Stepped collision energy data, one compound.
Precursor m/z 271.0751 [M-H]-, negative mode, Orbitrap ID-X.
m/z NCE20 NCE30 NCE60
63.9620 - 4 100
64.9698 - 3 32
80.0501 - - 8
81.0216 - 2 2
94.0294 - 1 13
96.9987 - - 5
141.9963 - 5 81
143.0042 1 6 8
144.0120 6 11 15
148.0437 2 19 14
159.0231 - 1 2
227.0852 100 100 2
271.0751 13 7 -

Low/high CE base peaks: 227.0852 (C10H15N2O2S-) / 63.9620 (O2S-).
formula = C11H16N2O4S
smiles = Cn1cc(S(=O)(=O)N2CCCCC2)cc1C(=O)O
